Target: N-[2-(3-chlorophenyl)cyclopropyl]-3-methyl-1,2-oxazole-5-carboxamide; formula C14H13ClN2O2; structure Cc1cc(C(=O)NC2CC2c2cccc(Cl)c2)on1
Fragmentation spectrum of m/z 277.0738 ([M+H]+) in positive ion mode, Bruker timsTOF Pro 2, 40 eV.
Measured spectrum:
MAJOR (30-100%): 116.063 [C9H8+] / 110.024 [C5H4NO2+] / 115.055 [C9H7+] / 82.029 [C4H4NO+] / 151.031 [C9H8Cl+]
MODERATE (5-30%): 125.016 [C7H6Cl+] / 167.050 / 149.016 [C9H6Cl+]
MINOR (0-5%): 89.039 [C7H5+] / 166.042 [C9H9ClN+] / 139.050 [C6H7N2O2+] / 127.052 [C5H7N2O2+] / 140.051 [C10H6N+]
